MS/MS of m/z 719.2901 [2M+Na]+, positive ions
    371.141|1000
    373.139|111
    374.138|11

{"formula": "C18H24N2O3S", "instrument": "Bruker timsTOF Pro 2", "collision_energy": "20/40/60 eV combined", "ccs": "262.4"}
